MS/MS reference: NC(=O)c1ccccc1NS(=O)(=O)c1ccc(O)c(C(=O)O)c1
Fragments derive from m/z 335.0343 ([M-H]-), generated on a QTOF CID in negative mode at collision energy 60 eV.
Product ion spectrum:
strong (>30%): 92.0274 [C6H4O-] 108.0224 [C6H4O2-]
medium (5-30%): 117.0464 [C7H5N2-] 136.0172
CCS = 162.7
